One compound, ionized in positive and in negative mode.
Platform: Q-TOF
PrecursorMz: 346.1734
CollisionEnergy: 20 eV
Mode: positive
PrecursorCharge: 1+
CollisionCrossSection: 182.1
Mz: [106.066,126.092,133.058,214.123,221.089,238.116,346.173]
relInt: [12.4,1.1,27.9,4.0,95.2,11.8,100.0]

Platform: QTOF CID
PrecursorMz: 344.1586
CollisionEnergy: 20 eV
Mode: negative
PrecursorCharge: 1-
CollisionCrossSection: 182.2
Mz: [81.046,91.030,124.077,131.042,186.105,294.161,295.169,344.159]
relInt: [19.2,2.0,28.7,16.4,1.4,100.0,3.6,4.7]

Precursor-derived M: 345.1661 from 346.1734 as [M+H]+; 345.1659 from 344.1586 as [M-H]-.
- Deduce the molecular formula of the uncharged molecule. C19H21F2N3O
- Fragment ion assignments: from the [M-H]- precursor, 294.161 C18H20N3O-, 131.042 C5H5F2N2-, 124.077 C7H10NO-, 81.046 C4H5N2-
- Any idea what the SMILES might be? O=C(CC1C=CCC1)NC(Cc1nccn1C(F)F)c1ccccc1
